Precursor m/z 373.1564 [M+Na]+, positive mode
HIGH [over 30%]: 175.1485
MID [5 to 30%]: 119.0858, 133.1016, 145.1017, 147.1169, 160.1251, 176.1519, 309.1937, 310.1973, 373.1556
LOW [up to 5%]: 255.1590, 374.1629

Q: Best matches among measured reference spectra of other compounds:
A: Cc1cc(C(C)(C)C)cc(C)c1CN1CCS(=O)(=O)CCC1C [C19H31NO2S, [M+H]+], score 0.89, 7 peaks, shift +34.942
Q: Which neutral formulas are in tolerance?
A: C16H20F2N6O (+1.5 ppm), C18H26N2O3S (+2.2 ppm), C17H29Cl2FN2 (-5.7 ppm); 53 CHNOPSFCl formulas within 10 ppm
Q: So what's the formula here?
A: C18H26N2O3S
Q: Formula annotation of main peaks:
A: 175.1485 C13H19+; 160.1251 C12H16+; 145.1017 C11H13+
Q: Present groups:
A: sulfone, benzene ring
Q: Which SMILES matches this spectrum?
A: Cc1nnc(C(C)S(=O)(=O)Cc2c(C)cc(C(C)(C)C)cc2C)o1
Q: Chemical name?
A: 2-{1-[(4-tert-butyl-2,6-dimethylphenyl)methanesulfonyl]ethyl}-5-methyl-1,3,4-oxadiazole
Q: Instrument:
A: Bruker timsTOF Pro 2
Q: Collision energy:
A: 20/40/60 eV combined
Q: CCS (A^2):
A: 185.2
